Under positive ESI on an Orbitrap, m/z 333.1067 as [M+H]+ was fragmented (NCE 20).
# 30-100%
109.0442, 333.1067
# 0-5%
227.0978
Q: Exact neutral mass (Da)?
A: 332.0995
Q: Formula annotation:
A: C17H17FN2O2S
Q: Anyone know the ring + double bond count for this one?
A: 10
Q: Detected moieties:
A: sulfone; benzene ring; imidazole; aryl fluoride
Q: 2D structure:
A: CCCS(=O)(=O)c1nc2ccccc2n1Cc1ccccc1F
